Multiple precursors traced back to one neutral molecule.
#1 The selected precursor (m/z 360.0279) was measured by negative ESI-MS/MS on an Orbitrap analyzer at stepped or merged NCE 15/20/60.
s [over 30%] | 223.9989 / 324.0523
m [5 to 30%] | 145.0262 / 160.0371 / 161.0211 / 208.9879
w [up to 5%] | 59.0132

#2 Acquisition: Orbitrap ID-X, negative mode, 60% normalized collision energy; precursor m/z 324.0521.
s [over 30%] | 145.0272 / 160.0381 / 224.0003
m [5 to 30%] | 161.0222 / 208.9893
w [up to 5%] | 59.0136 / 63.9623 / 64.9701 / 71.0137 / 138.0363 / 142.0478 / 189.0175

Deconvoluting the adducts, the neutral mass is 325.0585 from 360.0279 as [M+Cl]-; 325.0594 from 324.0521 as [M-H]-.
1. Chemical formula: C12H14F3NO4S
2. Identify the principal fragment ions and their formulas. from the [M+Cl]- precursor, 324.0523 C12H13F3NO4S-
3. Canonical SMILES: O=S(=O)(NCC1(O)CCOC1)c1ccc(C(F)(F)F)cc1
